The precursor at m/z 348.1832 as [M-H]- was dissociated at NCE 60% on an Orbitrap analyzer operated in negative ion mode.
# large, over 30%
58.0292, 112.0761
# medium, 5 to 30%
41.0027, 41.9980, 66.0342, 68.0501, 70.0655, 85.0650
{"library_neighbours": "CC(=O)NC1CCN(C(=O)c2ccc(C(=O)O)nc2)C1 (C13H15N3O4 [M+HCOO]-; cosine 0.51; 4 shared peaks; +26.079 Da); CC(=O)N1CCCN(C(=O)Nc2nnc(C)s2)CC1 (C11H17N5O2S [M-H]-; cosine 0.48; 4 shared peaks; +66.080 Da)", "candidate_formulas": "C20H23N5O (+0.6 ppm), C17H24FN5O2 (-2.7 ppm), C15H23F4N5 (+4.3 ppm); 14 CHNOPSFCl formulas within 5 ppm", "formula": "C20H23N5O", "name": "N-(CYCLOPROPYLMETHYL)-3-{[2-(4-METHYLPHENYL)IMIDAZO[1,2-A]PYRAZIN-3-YL]AMINO}PROPANAMIDE", "smiles": "Cc1ccc(-c2nc3cnccn3c2NCCC(=O)NCC2CC2)cc1"}
